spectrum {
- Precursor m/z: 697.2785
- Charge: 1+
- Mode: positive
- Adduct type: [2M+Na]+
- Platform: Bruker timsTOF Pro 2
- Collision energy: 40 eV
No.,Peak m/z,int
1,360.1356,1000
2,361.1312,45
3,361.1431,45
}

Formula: C16H23N3O3S
Precursor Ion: C32H46N6NaO6S2+
Fragments: 360.1356 C16H23N3NaO3S+
